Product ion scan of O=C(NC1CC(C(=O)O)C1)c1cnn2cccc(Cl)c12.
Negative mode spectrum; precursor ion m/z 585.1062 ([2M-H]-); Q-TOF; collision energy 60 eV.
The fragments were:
++ 5–30 %: m/z 97.0304 / 114.0571 / 117.0462 / 194.0112
+++ > 30 %: m/z 151.0076 / 292.0500
